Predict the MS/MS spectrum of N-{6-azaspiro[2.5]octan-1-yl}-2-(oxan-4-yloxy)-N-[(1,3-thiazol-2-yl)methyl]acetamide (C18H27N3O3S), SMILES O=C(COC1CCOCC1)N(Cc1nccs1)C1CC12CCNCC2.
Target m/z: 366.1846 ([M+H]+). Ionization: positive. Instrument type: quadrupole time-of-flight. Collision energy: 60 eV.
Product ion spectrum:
67.0554	7	C5H7+
79.0552	7	C6H7+
80.0503	8	C5H6N+
81.0706	10	C6H9+
82.0658	7	C5H8N+
85.0657	6	C5H9O+
86.0065	12	C3H4NS+
91.0546	8	C7H7+
94.0656	12	C6H8N+
95.0728	8	C6H9N+
96.0809	13	C6H10N+
98.0063	100	C4H4NS+
108.0809	26	C7H10N+
110.0969	34	C7H12N+
122.0971	12	C8H12N+
127.0331	14	C5H7N2S+
CCS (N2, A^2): 190.0
